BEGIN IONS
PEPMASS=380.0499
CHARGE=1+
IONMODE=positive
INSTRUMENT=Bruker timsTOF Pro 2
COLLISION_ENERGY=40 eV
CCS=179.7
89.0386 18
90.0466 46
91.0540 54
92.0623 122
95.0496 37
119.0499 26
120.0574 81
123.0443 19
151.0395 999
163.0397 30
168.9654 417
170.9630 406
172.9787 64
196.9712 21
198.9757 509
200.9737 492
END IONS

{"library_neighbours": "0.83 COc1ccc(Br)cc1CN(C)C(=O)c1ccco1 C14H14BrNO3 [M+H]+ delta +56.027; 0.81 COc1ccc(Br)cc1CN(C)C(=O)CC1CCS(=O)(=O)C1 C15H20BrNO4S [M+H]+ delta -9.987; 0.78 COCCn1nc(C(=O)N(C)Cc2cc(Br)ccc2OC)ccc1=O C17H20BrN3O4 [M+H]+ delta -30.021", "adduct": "[M+H]+", "neutral_mass": "379.0419", "formula": "C17H18BrNO4", "fragments": "198.9757 C8H8BrO+, 168.9654 C7H6Br+, 151.0395 C8H7O3+", "smiles": "COc1ccc(C(=O)N(C)Cc2cc(Br)ccc2OC)c(O)c1"}
